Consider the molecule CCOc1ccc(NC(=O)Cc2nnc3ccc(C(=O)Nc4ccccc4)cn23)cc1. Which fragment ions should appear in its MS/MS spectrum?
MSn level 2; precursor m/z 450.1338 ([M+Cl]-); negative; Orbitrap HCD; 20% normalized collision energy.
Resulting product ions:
46.0187: 3
295.1181: 6
305.0183: 7
414.1552: 100
